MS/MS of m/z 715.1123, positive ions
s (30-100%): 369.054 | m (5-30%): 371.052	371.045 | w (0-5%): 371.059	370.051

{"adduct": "[2M+Na]+", "formula": "C16H12ClFN4O2", "rdbe": "12", "instrument": "Bruker timsTOF Pro 2", "collision_energy": "20 eV"}
